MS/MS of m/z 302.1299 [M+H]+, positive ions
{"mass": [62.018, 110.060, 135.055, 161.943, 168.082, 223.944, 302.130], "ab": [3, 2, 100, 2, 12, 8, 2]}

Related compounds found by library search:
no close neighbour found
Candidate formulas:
C16H16FN3O2 (-0.1 ppm), C17H20NO2P (-1.8 ppm), C18H20ClNO (-2.4 ppm); 17 CHNOPSFCl formulas within 5 ppm
Top-ranked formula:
C16H16FN3O2
For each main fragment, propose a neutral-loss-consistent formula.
168.082 C9H11FNO+; 135.055 C7H7N2O+
Which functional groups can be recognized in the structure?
urea; benzene ring; pyridine; aryl fluoride
Top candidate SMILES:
O=C(NCc1ccccn1)N1CCOc2cccc(F)c2C1
MS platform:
Orbitrap ID-X
Collision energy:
NCE 20%
